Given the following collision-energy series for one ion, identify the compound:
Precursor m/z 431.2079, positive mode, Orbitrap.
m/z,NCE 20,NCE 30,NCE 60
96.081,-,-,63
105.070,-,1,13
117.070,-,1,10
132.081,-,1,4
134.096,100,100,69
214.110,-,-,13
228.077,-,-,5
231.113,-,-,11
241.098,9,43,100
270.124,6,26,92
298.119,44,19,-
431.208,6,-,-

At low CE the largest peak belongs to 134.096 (C9H12N+); by high CE, 241.098 (C14H13N2O2+) is largest.
ADDUCT: [M+H]+
FRAGMENTS: 298.119 C16H16N3O3+, 270.124 C15H16N3O2+, 241.098 C14H13N2O2+, 214.110 C13H14N2O+, 134.096 C9H12N+, 117.070 C9H9+, 105.070 C8H9+
FORMULA: C25H26N4O3
SMILES: C1CCc2nc3cc(C(=O)NCC(=O)N4CCc5ccccc5C4)ccc3c(=O)n2CC1
